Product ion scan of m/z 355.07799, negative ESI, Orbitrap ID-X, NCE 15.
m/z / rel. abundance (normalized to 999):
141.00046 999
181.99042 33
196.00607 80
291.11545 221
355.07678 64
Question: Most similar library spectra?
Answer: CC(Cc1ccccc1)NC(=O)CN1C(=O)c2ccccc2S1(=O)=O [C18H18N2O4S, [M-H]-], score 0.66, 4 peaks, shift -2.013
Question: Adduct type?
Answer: [M-H]-
Question: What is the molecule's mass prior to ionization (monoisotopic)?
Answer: 356.0864
Question: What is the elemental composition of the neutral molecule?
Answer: C15H20N2O4S2
Question: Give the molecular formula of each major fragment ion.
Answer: 291.11545 C15H19N2O2S-; 196.00607 C8H6NO3S-; 181.99042 C7H4NO3S-; 141.00046 C6H5O2S-
Question: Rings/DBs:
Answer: 7
Question: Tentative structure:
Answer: N1(CC(=O)NCCSC(C)(C)C)C(=O)c2ccccc2S1(=O)=O
